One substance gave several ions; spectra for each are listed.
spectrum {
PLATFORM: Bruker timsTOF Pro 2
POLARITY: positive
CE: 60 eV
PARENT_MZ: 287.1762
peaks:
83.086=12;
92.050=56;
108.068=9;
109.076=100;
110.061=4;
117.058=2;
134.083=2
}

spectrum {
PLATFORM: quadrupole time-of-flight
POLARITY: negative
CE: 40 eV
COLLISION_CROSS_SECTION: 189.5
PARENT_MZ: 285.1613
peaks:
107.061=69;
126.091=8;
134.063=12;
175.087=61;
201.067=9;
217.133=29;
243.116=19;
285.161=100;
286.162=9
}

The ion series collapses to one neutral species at 286.1689 from 287.1762 as [M+H]+; 286.1686 from 285.1613 as [M-H]-.
formula: C17H22N2O2
fragments: from the [M+H]+ precursor, 110.061 C6H8NO+, 109.076 C6H9N2+, 108.068 C6H8N2+, 92.050 C6H6N+, 83.086 C6H11+
smiles: O=C(Nc1cccc(NC(=O)C2CC2)c1)C1CCCCC1
